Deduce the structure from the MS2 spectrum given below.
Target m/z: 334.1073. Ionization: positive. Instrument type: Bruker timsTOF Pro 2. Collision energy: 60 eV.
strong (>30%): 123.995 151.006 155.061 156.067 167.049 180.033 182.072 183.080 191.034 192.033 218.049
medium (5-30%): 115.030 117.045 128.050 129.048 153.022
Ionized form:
[M+H]+
Mass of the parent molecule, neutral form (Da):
333.0993
Best-matching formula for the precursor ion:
C15H17ClN5O2+
List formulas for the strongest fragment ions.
180.033 C8H7ClN3+; 151.006 C7H4ClN2+; 123.995 C6H3ClN+
What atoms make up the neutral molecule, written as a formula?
C15H16ClN5O2
Double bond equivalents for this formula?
10
Substructures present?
alcohol; aniline nitrogen; nitrile; pyridine; pyrrolidine; pyrazole; aryl chloride
Inferred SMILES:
Cc1nc(N2CC(O)C(Oc3cnn(C)c3)C2)c(Cl)cc1C#N
